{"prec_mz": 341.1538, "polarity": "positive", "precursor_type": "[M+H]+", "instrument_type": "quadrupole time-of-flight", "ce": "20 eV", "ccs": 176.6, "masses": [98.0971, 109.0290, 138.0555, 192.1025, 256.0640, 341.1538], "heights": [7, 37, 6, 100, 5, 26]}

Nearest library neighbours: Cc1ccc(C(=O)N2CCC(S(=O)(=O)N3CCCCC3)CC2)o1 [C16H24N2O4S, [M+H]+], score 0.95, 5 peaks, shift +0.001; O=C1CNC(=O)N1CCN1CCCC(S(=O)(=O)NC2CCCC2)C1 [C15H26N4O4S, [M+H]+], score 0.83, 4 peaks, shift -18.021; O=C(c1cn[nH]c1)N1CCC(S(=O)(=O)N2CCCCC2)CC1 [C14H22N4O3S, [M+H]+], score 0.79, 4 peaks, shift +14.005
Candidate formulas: C16H24N2O4S (+2.5 ppm), C13H23ClF2N4O2 (-3.6 ppm), C14H26FO6P (+4.2 ppm); 59 CHNOPSFCl formulas within 10 ppm
Elemental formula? C16H24N2O4S
Major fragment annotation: 192.1025 C11H14NO2+, 138.0555 C7H8NO2+, 109.0290 C6H5O2+
Loss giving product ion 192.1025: C5H11NO2S
Any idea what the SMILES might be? Cc1ccoc1C(=O)N1CCC(S(=O)(=O)N2CCCCC2)CC1
